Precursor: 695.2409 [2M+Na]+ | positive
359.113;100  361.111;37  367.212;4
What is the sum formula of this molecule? C17H21ClN2O3
Write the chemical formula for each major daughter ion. 359.113 C17H21ClN2NaO3+
Which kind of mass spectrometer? Bruker timsTOF Pro 2
Collision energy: 20 eV
CCS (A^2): 265.0
